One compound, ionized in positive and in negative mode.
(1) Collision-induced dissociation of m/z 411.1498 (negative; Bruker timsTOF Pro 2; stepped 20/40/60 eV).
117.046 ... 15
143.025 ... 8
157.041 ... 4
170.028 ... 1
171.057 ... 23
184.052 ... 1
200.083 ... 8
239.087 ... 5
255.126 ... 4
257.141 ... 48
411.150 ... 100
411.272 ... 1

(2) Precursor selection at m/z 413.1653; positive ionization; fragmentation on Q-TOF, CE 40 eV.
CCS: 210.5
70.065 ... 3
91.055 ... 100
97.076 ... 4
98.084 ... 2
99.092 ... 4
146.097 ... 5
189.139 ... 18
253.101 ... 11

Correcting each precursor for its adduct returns 412.1571 from 411.1498 as [M-H]-, 412.1580 from 413.1653 as [M+H]+.
Formula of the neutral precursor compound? C21H24N4O3S. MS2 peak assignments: from the [M+H]+ precursor, 189.139 C12H17N2+, 99.092 C5H11N2+, 97.076 C5H9N2+, 91.055 C7H7+. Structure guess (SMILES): N#Cc1ccc(NC(=O)CCN2CCN(S(=O)(=O)Cc3ccccc3)CC2)cc1.
